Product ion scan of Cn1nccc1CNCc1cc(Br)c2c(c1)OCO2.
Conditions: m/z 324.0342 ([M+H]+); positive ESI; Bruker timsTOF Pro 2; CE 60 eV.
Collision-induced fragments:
(78.047, 100)|(212.955, 71)|(154.949, 53)|(76.031, 44)|(83.061, 38)|(75.023, 37)|(182.944, 31)|(77.038, 19)|(74.015, 10)|(156.965, 7)|(95.060, 3)|(142.949, 3)
CCS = 164.4
